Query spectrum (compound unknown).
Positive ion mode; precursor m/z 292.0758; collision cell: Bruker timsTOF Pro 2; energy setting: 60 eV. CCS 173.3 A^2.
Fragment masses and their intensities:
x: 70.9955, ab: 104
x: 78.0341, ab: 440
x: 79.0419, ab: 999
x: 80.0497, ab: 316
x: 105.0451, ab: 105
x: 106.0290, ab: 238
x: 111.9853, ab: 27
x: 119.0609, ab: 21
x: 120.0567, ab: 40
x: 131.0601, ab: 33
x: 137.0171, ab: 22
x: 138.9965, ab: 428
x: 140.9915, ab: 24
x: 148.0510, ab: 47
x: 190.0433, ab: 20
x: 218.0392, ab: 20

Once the [M+H]+ adduct is accounted for, M = 292.0758 - 1.0073 = 291.0685 Da.
For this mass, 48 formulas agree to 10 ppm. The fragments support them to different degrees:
C10H14FN3O4S -1.3 ppm, 99%
C13H13N3O3S +2.6 ppm, 99%
C9H12F2N5O2P -3.9 ppm, 100%
C11H10FN7S -5.9 ppm, 100%
C10H11F2N3O5 +6.3 ppm, 100%
Tie-break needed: C13H13N3O3S = C11H10FN7S on fragment coverage. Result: C13H13N3O3S (+2.6 ppm, RDBE 9).
Fragment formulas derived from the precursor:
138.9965 C5H3N2OS+, loss of C8H11NO2
106.0290 C6H4NO+, loss of C7H10N2O2S
80.0497 C5H6N+, loss of C8H8N2O3S
79.0419 C5H5N+, loss of C8H9N2O3S
78.0341 C5H4N+, loss of C8H10N2O3S
Parts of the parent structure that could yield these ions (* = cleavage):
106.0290 *C(=O)c1ccncc1
80.0497 *c1ccncc1
79.0419 *c1ccncc1
78.0341 *c1ccncc1
Thus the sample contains ethyl 2-[2-(pyridine-4-amido)-1,3-thiazol-4-yl]acetate (C13H13N3O3S), drawn as CCOC(=O)Cc1csc(NC(=O)c2ccncc2)n1.
